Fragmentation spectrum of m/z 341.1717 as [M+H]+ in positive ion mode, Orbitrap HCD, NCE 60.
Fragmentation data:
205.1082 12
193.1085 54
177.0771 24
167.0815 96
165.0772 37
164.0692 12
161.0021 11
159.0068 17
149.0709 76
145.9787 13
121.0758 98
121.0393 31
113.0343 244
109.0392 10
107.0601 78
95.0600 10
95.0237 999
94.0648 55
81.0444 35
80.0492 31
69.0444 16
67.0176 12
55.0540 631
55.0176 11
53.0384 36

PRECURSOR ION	C17H21N6O2+
FORMULA	C17H20N6O2
GROUPS	amide; pyridine; pyrazole
SMILES	CCn1c(C)cc2[nH]nc(NC(=O)c3ccnn3C3CCC3)c2c1=O
